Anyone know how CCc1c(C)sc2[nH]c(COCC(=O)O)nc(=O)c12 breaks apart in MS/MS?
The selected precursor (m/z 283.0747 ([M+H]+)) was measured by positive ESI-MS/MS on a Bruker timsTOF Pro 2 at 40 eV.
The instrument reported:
99.0272 -> 3, 111.0274 -> 5, 121.0117 -> 3, 132.0689 -> 3, 135.0273 -> 3, 138.0381 -> 7, 139.0218 -> 3, 148.0225 -> 7, 152.0535 -> 4, 162.0379 -> 3, 165.0490 -> 6, 166.0329 -> 15, 180.0486 -> 100, 190.0331 -> 31, 192.0359 -> 2, 207.0596 -> 38
Collision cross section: 158.8
